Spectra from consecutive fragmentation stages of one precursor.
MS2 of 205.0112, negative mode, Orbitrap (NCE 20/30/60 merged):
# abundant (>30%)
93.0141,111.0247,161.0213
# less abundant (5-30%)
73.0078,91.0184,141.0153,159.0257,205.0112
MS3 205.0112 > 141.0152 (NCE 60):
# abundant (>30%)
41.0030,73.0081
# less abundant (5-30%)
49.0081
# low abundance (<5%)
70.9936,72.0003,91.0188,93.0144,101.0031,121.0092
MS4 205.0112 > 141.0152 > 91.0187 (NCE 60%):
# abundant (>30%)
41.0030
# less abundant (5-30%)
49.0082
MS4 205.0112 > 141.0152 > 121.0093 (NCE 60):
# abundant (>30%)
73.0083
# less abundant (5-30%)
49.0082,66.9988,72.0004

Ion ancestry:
C8H4F3O3- -(CHFO2)-> C7H3F2O- -(CF2)-> C6H3O-
C8H4F3O3- -(CHFO2)-> C7H3F2O- -(FH)-> C7H2FO-
Anyone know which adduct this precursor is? [M-H]-
Give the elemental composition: C8H5F3O3
Which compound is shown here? 4-(difluoromethoxy)-3-fluorobenzoic acid
Structure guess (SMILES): O=C(O)c1ccc(OC(F)F)c(F)c1
